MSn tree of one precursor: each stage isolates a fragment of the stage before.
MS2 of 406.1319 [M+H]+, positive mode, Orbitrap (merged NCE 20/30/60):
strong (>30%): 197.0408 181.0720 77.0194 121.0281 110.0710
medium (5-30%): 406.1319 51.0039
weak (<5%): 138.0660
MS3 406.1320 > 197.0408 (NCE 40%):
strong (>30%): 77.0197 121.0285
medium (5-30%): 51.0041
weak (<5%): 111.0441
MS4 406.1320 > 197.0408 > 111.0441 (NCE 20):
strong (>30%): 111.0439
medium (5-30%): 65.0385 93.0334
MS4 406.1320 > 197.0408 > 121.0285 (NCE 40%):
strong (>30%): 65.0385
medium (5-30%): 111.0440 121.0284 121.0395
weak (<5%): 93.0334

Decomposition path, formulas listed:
C18H18F2N5O4+ -(C8H11N5O2)-> C10H7F2O2+ -(C3H2F2)-> C7H5O2+
formula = C18H17F2N5O4
smiles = Cn1ccnc1C1(CNC(=O)c2ccc(OC3CC3(F)F)cc2)NC(=O)NC1=O
